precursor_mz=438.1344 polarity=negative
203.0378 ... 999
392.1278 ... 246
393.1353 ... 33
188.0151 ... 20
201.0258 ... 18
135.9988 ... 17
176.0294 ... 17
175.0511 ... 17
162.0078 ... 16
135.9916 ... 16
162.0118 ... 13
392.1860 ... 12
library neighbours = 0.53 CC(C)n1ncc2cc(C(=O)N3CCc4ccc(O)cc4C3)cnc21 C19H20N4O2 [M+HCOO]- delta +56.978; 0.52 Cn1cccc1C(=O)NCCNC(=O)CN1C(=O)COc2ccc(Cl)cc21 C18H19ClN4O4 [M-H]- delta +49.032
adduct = [M+HCOO]-
candidate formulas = C21H20ClN5O (+1.4 ppm), C12H26Cl2FN5O4 (+4.1 ppm), C17H22F3NO6 (-9.5 ppm); 131 CHNOPSFCl formulas within 10 ppm
formula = C21H20ClN5O
precursor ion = C22H21ClN5O3-
smiles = n1c(C(=O)NC2CCN(c3ccccn3)C2)cc(C)nc1-c1ccc(Cl)cc1
instrument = Bruker timsTOF Pro 2
collision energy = 40 eV
ccs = 215.7
